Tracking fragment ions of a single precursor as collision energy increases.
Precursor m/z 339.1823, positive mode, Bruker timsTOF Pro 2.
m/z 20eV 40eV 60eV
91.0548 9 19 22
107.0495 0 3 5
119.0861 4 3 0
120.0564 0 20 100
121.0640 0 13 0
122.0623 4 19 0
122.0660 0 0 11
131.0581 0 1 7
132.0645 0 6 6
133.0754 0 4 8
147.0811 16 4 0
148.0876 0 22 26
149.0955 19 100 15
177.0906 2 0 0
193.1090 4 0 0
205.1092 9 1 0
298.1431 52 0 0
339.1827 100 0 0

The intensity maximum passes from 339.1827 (C19H23N4O2+) at low energy to 120.0564 (C6H6N3+) at high energy.
ADDUCT: [M+H]+
FRAGMENTS: 298.1431 C16H18N4O2+; 149.0955 C10H13O+; 148.0876 C8H10N3+; 147.0811 C10H11O+; 122.0623 C7H8NO+; 121.0640 C8H9O+; 120.0564 C6H6N3+; 91.0548 C7H7+
FORMULA: C19H22N4O2
SMILES: C=CCOc1ccccc1CNC(=O)c1ccnc(N2CCCC2)n1
